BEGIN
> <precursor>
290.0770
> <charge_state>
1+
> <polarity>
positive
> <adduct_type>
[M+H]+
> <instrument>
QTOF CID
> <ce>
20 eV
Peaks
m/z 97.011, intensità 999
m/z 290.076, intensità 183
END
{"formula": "C14H12FN3OS", "smiles": "Fc1ccc(Cc2nnc(NCc3ccsc3)o2)cc1"}
